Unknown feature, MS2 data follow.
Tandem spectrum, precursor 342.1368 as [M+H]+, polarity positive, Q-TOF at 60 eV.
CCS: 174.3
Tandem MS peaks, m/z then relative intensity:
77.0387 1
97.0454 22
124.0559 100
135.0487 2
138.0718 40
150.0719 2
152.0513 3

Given [M+H]+, one obtains M = 342.1368 - 1.0073 = 341.1295 Da.
Formula: C17H16FN5O2, +2.1 ppm, RDBE 12 (one of 55 candidates at 10 ppm).
Assigned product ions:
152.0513 C8H7FNO+, loss of C9H10N4O
138.0718 C8H9FN+, loss of C9H8N4O2
124.0559 C7H7FN+, loss of C10H10N4O2
97.0454 C6H6F+, loss of C11H11N5O2
Substructures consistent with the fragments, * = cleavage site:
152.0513 *C(C(N)=O)c1cccc(F)c1
138.0718 *C(c1cccc(F)c1)N(*)C
97.0454 *c1cccc(F)c1
Annotation: CN(Cc1nc(-c2ccccn2)no1)C(C(N)=O)c1cccc(F)c1, C17H16FN5O2
